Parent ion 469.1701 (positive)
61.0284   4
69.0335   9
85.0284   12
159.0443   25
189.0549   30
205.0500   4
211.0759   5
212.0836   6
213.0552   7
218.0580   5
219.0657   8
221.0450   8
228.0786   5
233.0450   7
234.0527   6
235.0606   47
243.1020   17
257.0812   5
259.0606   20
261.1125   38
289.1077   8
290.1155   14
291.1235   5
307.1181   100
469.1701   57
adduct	[M+H]+
neutral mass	468.1632
formula	C22H28O11
fragments	307.1181 C16H19O6+; 261.1125 C15H17O4+; 235.0606 C12H11O5+; 189.0549 C11H9O3+; 159.0443 C10H7O2+
class	Benzopyrans / 1-benzopyrans
np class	Polyketides > Chromanes > Chromones
smiles	COc1c2c(cc3oc(COC4OC(CO)C(O)C(O)C4O)cc(=O)c13)OC(C(C)(C)O)C2
name	Prim-O-glucosylcimifugin
reported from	Saposhnikovia divaricata
instrument	Orbitrap ID-X
collision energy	NCE 20/45/60 merged
